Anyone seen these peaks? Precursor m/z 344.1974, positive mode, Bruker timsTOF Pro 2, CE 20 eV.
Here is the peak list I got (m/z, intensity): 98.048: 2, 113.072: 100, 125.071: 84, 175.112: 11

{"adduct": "[M+H]+", "formula": "C19H25N3O3", "smiles": "COc1cc(C2(C(=O)NCc3cn(C)nc3OC)CCC2)ccc1C"}
